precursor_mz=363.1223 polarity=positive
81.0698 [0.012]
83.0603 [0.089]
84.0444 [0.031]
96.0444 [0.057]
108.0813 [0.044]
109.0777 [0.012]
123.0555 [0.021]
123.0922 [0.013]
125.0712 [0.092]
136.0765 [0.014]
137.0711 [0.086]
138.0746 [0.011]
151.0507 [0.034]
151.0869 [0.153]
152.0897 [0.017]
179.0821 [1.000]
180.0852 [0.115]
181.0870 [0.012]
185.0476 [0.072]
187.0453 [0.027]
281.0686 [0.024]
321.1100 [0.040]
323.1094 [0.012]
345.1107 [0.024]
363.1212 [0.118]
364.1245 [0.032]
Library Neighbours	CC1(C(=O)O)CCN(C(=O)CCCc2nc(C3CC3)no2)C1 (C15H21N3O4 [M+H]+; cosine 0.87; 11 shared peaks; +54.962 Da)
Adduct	[M+H]+
Candidate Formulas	C20H20F2O2S (-0.5 ppm), C17H19ClN4O3 (+1.3 ppm), C12H24F2N2O4S2 (+1.3 ppm), C15H21ClF2N4S (+1.9 ppm), C11H21ClF2N4O5 (-5.1 ppm); 118 CHNOPSFCl formulas within 10 ppm
Formula	C17H19ClN4O3
Fragments	179.0821 C9H11N2O2+; 151.0869 C8H11N2O+; 125.0712 C6H9N2O+
Smiles	C(CC(=O)Nc1ccc(NC(C)=O)c(Cl)c1)Cc1nc(C2CC2)no1
Instrument	Bruker timsTOF Pro 2
Collision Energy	20 eV
Ccs	191.8
